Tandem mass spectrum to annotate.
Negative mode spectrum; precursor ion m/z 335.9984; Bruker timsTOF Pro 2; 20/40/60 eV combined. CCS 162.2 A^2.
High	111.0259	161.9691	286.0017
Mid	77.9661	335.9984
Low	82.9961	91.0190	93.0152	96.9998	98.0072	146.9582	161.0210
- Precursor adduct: [M-H]-
- Neutral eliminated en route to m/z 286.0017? CF2
- Best-fit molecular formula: C12H10F3NO3S2
- Identify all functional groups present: sulfonamide, benzene ring, thiophene, aryl fluoride
- Identify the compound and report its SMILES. N(Cc1c(F)cccc1OC(F)F)S(=O)(=O)c1ccsc1
